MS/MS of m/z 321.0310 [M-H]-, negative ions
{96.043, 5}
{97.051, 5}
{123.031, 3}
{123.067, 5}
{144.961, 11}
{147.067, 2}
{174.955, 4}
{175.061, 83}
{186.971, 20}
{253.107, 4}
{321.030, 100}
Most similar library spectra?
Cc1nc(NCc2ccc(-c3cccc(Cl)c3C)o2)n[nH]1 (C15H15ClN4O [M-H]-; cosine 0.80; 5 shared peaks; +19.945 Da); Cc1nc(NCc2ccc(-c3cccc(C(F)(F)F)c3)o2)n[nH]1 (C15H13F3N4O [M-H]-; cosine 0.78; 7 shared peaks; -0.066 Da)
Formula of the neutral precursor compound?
C14H12Cl2N4O
Annotate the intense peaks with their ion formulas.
175.061 C8H7N4O-; 144.961 C6H3Cl2-; 97.051 C3H5N4-; 96.043 C3H4N4-
Candidate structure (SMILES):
Cc1nc(NCc2ccc(-c3cc(Cl)cc(Cl)c3)o2)n[nH]1
Which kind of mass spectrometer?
Orbitrap ID-X
Collision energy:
20% (normalized)
